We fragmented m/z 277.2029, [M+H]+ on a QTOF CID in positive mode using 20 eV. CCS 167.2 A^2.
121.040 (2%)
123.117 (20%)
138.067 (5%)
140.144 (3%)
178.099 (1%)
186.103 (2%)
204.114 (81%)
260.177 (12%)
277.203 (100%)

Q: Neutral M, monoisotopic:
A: 276.1950
Q: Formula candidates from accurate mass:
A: C12H25FN4O2 (-1.9 ppm), C15H24N4O (+2.2 ppm), C15H32S2 (+3.9 ppm), C8H21FN10 (+7.8 ppm), C12H28N4OS (-10.0 ppm); 8 CHNOPSFCl formulas within 10 ppm
Q: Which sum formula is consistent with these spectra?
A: C15H24N4O
Q: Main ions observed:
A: 260.177 C15H22N3O+, 204.114 C11H14N3O+, 123.117 C9H15+
Q: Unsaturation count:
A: 6
Q: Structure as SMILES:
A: Cc1cnc(C(=O)NC2CC(C)(C)NC(C)(C)C2)cn1
